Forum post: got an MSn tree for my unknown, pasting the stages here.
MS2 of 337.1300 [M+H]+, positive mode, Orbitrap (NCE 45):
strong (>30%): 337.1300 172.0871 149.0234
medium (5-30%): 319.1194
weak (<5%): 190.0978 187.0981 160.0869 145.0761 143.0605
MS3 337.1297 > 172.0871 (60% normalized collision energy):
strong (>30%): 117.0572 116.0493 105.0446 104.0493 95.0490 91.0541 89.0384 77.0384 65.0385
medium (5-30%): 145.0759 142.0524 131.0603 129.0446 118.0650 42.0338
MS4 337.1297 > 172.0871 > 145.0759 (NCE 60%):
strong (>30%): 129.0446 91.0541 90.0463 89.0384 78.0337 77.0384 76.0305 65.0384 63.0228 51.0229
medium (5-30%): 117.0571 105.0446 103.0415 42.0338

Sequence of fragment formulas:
C18H17N4O3+ -(C8H7NO3)-> C10H10N3+ -(CHN)-> C9H9N2+
Question: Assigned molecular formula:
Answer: C18H16N4O3
Question: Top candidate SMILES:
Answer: Cn1cc(-c2ccc(CNC(=O)c3ccc4c(c3)OCO4)cn2)cn1
